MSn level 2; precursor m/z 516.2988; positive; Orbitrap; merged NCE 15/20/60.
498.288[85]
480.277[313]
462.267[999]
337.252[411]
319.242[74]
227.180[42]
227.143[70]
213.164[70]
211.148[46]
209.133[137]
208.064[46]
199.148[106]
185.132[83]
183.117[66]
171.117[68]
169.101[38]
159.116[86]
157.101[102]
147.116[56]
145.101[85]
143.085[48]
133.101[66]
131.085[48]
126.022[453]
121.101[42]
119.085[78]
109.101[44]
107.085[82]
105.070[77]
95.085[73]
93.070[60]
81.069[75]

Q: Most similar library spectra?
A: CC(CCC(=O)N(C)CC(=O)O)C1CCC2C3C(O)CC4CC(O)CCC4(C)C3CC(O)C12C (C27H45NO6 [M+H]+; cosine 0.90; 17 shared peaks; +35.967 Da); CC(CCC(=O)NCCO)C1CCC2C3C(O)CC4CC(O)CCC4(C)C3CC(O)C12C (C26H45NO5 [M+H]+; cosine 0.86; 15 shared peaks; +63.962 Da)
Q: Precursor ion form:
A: [M+H]+
Q: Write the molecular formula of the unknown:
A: C26H45NO7S
Q: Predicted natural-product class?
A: Terpenoids; Steroids; Cholane steroids
Q: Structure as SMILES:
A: CC(CCC(=O)NCCS(=O)(=O)O)C1CCC2C3C(O)CC4CC(O)CCC4(C)C3CC(O)C12C
Q: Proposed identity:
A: Taurocholic acid
